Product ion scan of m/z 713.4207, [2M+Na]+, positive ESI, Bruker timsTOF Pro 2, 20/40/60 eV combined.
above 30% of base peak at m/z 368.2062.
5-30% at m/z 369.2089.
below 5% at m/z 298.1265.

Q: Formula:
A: C18H27N5O2
